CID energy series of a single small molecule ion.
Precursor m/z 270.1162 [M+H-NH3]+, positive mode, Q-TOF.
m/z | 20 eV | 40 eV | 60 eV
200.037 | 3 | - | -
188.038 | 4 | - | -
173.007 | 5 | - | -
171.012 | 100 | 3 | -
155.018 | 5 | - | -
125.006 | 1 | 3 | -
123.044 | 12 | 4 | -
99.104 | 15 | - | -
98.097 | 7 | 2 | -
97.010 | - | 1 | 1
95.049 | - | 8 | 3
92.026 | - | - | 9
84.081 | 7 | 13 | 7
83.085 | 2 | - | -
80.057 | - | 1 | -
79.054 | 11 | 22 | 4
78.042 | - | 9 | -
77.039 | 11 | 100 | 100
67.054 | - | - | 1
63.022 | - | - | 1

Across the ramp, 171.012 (C7H7O3S+) is the base peak at the low end and 77.039 (C6H5+) at the high end.
Fragments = 171.012 C7H7O3S+; 99.104 C6H13N+; 84.081 C5H10N+; 79.054 C6H7+; 77.039 C6H5+
Formula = C13H22N2O3S
Smiles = CCC(N)(CC)CNS(=O)(=O)c1ccccc1OC
